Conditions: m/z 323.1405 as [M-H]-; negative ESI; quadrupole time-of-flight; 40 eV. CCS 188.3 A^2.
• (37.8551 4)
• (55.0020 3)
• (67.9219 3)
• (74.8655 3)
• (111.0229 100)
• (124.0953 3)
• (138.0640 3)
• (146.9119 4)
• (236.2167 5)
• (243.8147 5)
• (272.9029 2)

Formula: C16H21FN2O4
Precursor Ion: C16H20FN2O4-
Groups: amide, alcohol, benzene ring, piperidine, aryl fluoride
Smiles: O=C(C)N1CCCC(O)(C(=O)NCCOc2cccc(F)c2)C1
